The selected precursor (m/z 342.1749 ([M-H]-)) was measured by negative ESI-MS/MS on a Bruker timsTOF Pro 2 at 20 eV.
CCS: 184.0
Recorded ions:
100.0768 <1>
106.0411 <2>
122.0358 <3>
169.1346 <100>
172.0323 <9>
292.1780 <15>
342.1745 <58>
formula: C15H23F2N5O2
smiles: CC(C)(C)C(=O)N1CCN(C(=O)NCc2nccn2C(F)F)CC1
